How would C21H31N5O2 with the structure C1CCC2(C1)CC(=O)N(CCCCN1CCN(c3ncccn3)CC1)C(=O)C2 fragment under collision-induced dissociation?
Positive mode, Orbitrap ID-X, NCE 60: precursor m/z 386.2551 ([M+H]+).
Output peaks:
95.0854; 7 "C7H11+" | 109.0646; 7 "C7H9O+" | 109.1011; 9 "C8H13+" | 122.0711; 100 "C6H8N3+" | 148.0868; 18 "C8H10N3+"
150.1025; 10 "C8H12N3+" | 152.1068; 16 "C9H14NO+" | 168.1019; 8 "C9H14NO2+"
